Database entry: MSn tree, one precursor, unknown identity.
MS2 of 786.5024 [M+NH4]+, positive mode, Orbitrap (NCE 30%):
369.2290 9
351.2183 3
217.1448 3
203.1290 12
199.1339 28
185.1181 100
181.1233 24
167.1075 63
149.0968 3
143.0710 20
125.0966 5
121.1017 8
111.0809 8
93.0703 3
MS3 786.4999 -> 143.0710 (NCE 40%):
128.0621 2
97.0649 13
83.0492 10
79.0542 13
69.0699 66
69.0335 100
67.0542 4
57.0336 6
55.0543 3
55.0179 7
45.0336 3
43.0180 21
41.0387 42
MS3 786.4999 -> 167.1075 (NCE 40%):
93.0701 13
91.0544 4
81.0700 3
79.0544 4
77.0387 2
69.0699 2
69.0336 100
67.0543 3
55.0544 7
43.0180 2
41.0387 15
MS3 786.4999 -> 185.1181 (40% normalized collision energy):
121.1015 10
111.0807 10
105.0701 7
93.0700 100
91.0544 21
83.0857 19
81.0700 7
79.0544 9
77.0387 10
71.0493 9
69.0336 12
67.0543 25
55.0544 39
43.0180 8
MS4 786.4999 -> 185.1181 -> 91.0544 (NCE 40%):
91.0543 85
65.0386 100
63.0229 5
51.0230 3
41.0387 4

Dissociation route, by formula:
C41H72NO13+ -(C34H61NO10)-> C7H11O3+
C41H72NO13+ -(C31H57NO11)-> C10H15O2+
C41H72NO13+ -(C31H55NO10)-> C10H17O3+ -(C3H10O3)-> C7H7+
{"formula": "C41H68O13", "smiles": "CCC(O)CC1CCC(C(C)C(=O)OC(C)CC2CCC(C(C)C(=O)OC(C)CC3CCC(C(C)C(=O)OC(C)CC4CCC(C(C)C(=O)O)O4)O3)O2)O1"}
